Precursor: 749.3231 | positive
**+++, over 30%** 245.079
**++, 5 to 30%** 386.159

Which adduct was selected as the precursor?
[2M+Na]+
What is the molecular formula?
C19H25NO6
Predicted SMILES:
CC1(C)Cc2cccc(OCC(=O)N(CC(=O)O)C3CCOCC3)c2O1
Instrument:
Bruker timsTOF Pro 2
Collision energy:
60 eV
CCS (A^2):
269.9
